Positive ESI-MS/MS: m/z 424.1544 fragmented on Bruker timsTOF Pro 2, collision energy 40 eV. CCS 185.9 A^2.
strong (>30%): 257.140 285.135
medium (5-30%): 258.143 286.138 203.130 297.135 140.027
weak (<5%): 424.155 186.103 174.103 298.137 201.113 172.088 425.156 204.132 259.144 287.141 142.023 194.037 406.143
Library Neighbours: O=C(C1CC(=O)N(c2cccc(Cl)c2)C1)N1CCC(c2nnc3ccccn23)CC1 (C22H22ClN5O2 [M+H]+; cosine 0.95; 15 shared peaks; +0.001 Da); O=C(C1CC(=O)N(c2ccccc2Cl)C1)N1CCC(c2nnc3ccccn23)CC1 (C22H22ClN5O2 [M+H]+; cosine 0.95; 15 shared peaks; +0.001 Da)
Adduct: [M+H]+
Candidate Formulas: C16H27Cl2F4N3O (+0.9 ppm), C11H25Cl2F2N9O2 (-1.2 ppm), C22H22ClN5O2 (+2.2 ppm); 172 CHNOPSFCl formulas within 10 ppm
Formula: C22H22ClN5O2
Fragments: 297.135 C16H17N4O2+, 285.135 C15H17N4O2+, 257.140 C14H17N4O+, 203.130 C11H15N4+, 186.103 C11H12N3+, 174.103 C10H12N3+, 140.027 C7H7ClN+
Smiles: O=C(C1CC(=O)N(c2cccc(Cl)c2)C1)N1CCCC(c2nnc3ccccn23)C1
Name: 1-(3-chlorophenyl)-4-(3-{[1,2,4]triazolo[4,3-a]pyridin-3-yl}piperidine-1-carbonyl)pyrrolidin-2-one
